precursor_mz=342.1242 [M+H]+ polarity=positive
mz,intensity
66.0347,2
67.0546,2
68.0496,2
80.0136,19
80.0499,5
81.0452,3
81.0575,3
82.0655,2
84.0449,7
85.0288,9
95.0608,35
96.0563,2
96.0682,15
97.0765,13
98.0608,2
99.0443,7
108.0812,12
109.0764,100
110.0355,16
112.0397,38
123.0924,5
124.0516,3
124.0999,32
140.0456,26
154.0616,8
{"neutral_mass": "341.1158", "formula": "C13H19N5O4S", "fragments": "124.0999 C7H12N2+, 109.0764 C6H9N2+, 95.0608 C5H7N2+", "smiles": "CCn1nc(C)c(S(=O)(=O)Nc2cc(C(=O)OC)n(C)n2)c1C", "instrument": "Bruker timsTOF Pro 2", "collision_energy": "60 eV"}
